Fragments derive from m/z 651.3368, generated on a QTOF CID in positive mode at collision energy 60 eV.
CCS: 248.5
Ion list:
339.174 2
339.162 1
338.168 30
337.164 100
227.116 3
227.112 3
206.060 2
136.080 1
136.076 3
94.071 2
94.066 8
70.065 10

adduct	[2M+Na]+
formula	C17H22N4O2
name	1-[2-(5-cyclopropyl-1,2,4-oxadiazol-3-yl)pyrrolidin-1-yl]-3-(1H-pyrrol-1-yl)butan-1-one
smiles	CC(CC(=O)N1CCCC1c1noc(C2CC2)n1)n1cccc1
